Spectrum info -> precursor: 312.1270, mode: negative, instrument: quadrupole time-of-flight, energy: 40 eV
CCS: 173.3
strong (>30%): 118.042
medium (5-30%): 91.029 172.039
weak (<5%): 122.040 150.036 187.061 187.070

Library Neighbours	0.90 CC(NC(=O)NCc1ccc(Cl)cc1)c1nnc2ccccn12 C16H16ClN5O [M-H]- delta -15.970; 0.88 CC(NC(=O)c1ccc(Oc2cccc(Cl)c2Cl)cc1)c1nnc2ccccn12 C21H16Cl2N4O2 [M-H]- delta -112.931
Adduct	[M-H]-
Candidate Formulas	C16H16FN5O (+1.2 ppm), C9H24N5O3PS (+1.7 ppm), C15H21ClFN3O (-4.6 ppm), C16H19N5S (-5.9 ppm); 34 CHNOPSFCl formulas within 10 ppm
Formula	C16H16FN5O
Fragments	172.039 C8H4N4O-; 150.036 C8H5FNO-; 118.042 C6H4N3-
Smiles	CC(NC(=O)NCc1ccc(F)cc1)c1nnc2ccccn12
